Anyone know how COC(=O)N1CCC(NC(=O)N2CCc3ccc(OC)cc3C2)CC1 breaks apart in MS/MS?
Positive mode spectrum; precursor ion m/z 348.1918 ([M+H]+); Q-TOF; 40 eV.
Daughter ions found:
- >30%: 135.0807 / 164.1074 / 172.0762 / 175.0631 / 190.0868
- 5-30%: 91.0544 / 117.0700 / 132.0813 / 142.0863 / 144.0808 / 147.0682 / 147.0809
